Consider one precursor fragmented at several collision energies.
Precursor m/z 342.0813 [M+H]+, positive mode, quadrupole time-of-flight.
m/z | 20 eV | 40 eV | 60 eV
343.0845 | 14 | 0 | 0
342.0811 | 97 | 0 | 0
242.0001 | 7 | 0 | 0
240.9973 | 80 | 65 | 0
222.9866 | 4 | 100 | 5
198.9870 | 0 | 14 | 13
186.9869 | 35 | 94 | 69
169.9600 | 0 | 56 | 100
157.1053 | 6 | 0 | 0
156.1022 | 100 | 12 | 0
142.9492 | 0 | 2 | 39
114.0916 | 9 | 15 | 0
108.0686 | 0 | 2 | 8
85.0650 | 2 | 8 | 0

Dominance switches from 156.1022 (C8H14NO2+) to 169.9600 (C6H5BrN+) across the collision energy range.
FRAGMENTS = 240.9973 C9H10BrN2O+; 222.9866 C9H8BrN2+; 198.9870 C7H8BrN2+; 186.9869 C6H8BrN2+; 169.9600 C6H5BrN+; 156.1022 C8H14NO2+; 114.0916 C6H12NO+
FORMULA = C14H20BrN3O2
SMILES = Cc1nc(NC(=O)CCNC(=O)C(C)(C)C)ccc1Br
